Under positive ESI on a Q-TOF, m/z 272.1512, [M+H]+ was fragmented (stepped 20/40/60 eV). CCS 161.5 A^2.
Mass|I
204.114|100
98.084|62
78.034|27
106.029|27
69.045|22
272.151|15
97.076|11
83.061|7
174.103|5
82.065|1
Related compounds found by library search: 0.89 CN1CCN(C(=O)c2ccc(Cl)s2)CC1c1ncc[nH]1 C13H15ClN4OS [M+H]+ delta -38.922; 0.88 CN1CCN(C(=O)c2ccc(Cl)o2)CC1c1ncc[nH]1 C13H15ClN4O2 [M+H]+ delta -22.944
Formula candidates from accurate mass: C11H18FN5O2 (-2.0 ppm), C14H17N5O (+2.3 ppm), C13H22ClN3O (-4.5 ppm), C13H21NO5 (+7.2 ppm), C10H23ClFN3O2 (-8.7 ppm); 13 CHNOPSFCl formulas within 10 ppm
Formula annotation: C14H17N5O
Annotation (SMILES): CN1CCN(C(=O)c2ccncc2)CC1c1ncc[nH]1
